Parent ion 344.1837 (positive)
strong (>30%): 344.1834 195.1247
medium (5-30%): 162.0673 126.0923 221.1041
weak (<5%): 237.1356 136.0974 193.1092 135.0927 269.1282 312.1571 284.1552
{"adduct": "[M+H]+", "candidate_formulas": "C13H30FN3O2S2 (+0.2 ppm), C16H21N7O2 (+2.2 ppm), C18H30ClNOS (+8.0 ppm), C17H30NO2PS (+8.6 ppm), C10H26ClN7O4 (+8.6 ppm); 41 CHNOPSFCl formulas within 10 ppm", "formula": "C16H21N7O2", "precursor_ion": "C16H22N7O2+", "fragments": "221.1041 C10H13N4O2+, 195.1247 C9H15N4O+, 162.0673 C8H8N3O+", "groups": "methoxy, tertiary amine, pyrrolidine, pyrazole", "smiles": "COC1CN(Cc2cc(-c3cnn(C)c3)no2)CC1c1cn(C)nn1", "instrument": "Bruker timsTOF Pro 2", "collision_energy": "20 eV", "ccs": "189.2"}
